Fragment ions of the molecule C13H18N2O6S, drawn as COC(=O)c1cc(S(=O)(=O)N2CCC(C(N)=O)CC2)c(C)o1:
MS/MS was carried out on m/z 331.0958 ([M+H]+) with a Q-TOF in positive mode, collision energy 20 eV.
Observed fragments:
LARGE [>30%]: 232.0281 [C8H10NO5S+], 286.0747 [C12H16NO5S+], 314.0696 [C13H16NO6S+]
MEDIUM [5-30%]: 191.0487 [C6H11N2O3S+], 203.0016 [C7H7O5S+], 288.0692, 331.0966 [C13H19N2O6S+]
SMALL [<5%]: 222.1124
Collision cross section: 172.8
